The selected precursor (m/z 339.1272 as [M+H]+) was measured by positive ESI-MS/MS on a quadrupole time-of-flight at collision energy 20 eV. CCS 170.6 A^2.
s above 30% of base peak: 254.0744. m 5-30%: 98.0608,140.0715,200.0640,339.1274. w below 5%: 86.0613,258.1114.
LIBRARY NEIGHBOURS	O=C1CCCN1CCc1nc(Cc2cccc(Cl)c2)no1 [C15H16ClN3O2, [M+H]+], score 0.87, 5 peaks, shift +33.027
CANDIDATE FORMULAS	C15H16F2N4O3 (+2.6 ppm), C13H18F4N4S (+3.2 ppm), C13H22O10 (-4.1 ppm), C16H25Cl2FO2 (-4.9 ppm), C14H18N4O6 (-8.0 ppm); 69 CHNOPSFCl formulas within 10 ppm
FORMULA	C15H16F2N4O3
GROUPS	lactam, pyridine
SMILES	O=C1CCCN1CCc1nc(-c2cccnc2OCC(F)F)no1
